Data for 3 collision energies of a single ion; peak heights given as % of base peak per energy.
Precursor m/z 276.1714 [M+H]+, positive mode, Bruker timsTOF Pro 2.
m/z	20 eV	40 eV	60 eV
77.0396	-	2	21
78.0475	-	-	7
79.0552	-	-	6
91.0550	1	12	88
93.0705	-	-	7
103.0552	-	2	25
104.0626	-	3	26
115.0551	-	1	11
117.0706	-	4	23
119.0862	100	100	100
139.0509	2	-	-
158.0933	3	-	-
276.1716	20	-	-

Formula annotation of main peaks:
119.0862 C9H11+, 117.0706 C9H9+, 115.0551 C9H7+, 104.0626 C8H8+, 103.0552 C8H7+, 91.0550 C7H7+, 77.0396 C6H5+
What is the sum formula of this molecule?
C15H21N3O2
Can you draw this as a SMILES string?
C(N)(=O)C1CN(Cc2ccc(C)cc2C)CC1C(N)=O
